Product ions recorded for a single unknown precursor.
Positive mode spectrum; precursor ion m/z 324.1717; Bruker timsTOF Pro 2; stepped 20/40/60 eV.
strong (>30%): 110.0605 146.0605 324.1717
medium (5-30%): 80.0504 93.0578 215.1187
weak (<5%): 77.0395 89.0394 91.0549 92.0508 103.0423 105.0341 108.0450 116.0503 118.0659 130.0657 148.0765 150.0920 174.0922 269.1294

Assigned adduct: [M+H]+. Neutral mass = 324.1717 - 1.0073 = 323.1644 Da.
Against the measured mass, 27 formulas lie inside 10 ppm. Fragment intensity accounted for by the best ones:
C16H22FN3O3 -0.3 ppm, 99%
C19H21N3O2 +3.2 ppm, 99%
C16H25N3O2S -7.2 ppm, 97%
C12H18FN9O +8.0 ppm, 100%
Parsimony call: C19H21N3O2 (+3.2 ppm, RDBE 11) beats C12H18FN9O, which covers the fragments equally but needs more heteroatom kinds.
Annotated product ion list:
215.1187 C13H15N2O+, loss of C6H7NO
146.0605 C9H8NO+, loss of C10H14N2O
110.0605 C6H8NO+, loss of C13H14N2O
93.0578 C6H7N+, loss of C13H15N2O2
80.0504 C5H6N+, loss of C14H16N2O2
Compound: C1COC(c2cccnc2)C1N(C)Cc1ccc(C#N)c(OC)c1; Formula: C19H21N3O2
